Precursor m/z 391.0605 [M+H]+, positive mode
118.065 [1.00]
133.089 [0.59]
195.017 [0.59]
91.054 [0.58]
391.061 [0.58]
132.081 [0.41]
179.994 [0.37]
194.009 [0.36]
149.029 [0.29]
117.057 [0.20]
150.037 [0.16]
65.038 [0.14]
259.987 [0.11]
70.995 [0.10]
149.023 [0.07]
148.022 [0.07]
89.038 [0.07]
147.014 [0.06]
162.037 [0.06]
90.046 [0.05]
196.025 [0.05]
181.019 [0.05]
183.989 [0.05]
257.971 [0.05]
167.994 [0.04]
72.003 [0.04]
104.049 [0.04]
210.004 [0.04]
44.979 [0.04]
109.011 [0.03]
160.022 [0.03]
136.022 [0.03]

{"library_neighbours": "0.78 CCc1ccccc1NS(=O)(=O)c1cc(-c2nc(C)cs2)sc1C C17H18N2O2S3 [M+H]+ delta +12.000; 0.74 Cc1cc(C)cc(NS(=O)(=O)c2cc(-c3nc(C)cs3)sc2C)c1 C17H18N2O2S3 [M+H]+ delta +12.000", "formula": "C18H18N2O2S3", "smiles": "Cc1csc(-c2cc(S(=O)(=O)N3c4ccccc4CC3C)c(C)s2)n1", "instrument": "Orbitrap ID-X, MSn scans merged into one pseudo-MS2", "collision_energy": "NCE 20/30/40/60 merged"}
